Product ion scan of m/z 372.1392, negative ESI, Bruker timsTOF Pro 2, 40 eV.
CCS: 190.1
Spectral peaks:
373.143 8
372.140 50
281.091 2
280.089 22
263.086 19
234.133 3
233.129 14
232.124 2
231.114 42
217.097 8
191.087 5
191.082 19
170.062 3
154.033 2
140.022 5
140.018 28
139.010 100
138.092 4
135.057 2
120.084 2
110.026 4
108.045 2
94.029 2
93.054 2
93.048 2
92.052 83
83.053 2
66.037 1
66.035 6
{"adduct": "[M-H]-", "neutral_mass": "373.1460", "formula": "C19H23N3O3S", "smiles": "O=C(c1cc[nH]c1)N1CCOC2(CCS(=O)(=Nc3ccccc3)CC2)C1"}
